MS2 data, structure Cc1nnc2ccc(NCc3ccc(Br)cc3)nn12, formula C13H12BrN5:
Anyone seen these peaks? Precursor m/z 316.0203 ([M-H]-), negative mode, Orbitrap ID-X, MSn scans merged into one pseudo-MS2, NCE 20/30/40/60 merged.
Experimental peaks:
m/z: 40.019 64.019 78.918 89.015 90.022 106.041 133.052 316.020
INTENSITY: 0.046 0.174 0.035 0.164 0.030 0.168 1.000 0.198
annotation: - - [Br-] - - - [C6H5N4-] [C13H11BrN5-]
